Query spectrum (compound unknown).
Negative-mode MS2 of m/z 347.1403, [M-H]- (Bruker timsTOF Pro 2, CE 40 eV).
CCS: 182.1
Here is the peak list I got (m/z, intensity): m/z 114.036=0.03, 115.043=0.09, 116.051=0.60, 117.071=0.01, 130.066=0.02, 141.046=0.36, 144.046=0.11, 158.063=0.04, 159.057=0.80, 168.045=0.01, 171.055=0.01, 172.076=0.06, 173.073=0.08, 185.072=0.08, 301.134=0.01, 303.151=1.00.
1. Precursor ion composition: C21H19N2O3-
2. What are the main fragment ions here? 303.151 C20H19N2O-, 159.057 C9H7N2O-, 116.051 C8H6N-
3. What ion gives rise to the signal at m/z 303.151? C20H19N2O-
4. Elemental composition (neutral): C21H20N2O3
5. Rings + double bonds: 13
6. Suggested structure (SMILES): O=C(c1cccc2cc[nH]c12)N1CCC(C(=O)O)(c2ccccc2)CC1
